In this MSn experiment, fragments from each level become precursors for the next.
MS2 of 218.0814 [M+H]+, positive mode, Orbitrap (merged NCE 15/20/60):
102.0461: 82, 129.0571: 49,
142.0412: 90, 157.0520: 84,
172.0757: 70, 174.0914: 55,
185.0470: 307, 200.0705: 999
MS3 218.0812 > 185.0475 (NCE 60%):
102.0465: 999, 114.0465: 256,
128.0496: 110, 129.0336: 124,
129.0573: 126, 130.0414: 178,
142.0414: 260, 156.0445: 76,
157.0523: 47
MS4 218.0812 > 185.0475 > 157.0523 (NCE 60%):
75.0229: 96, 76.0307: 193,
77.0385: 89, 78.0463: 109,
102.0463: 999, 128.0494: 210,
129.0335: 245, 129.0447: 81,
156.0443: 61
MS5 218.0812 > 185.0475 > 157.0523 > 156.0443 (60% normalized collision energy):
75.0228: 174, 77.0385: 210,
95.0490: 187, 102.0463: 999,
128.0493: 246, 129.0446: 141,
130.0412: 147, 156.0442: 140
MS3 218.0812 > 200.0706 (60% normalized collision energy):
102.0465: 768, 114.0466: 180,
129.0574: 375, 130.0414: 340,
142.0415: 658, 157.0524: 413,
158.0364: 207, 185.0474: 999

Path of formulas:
C12H12NO3+ -(CH5O)-> C11H7NO2+ -(CO)-> C10H7NO+ -(H)-> C10H6NO+
C12H12NO3+ -(H2O)-> C12H10NO2+
Question: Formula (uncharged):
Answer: C12H11NO3
Question: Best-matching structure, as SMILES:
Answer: COc1ccccc1-c1c[nH]cc1C(=O)O
